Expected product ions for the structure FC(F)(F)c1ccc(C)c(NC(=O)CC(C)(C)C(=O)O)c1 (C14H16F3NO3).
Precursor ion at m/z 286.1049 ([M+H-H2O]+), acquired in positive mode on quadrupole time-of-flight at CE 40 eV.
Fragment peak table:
109.045 <16> 159.042 <82> [C8H6F3+] 174.053 <100> [C8H7F3N+] 202.048 <45> [C9H7F3NO+] 216.099 <12> [C11H13F3N+]
